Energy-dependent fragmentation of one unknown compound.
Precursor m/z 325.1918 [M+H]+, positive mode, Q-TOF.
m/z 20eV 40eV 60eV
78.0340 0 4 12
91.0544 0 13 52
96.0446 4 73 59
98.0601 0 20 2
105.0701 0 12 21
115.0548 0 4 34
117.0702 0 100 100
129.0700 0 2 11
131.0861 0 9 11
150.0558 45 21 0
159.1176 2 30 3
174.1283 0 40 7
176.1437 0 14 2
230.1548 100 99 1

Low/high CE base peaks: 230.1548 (C15H20NO+) / 117.0702 (C9H9+).
fragments: 230.1548 C15H20NO+; 176.1437 C12H18N+; 174.1283 C12H16N+; 159.1176 C12H15+; 150.0558 C8H8NO2+; 131.0861 C10H11+; 129.0700 C10H9+; 117.0702 C9H9+
formula: C20H24N2O2
smiles: CC1CC(c2ccccc2)C(C)N1C(=O)CCn1ccccc1=O
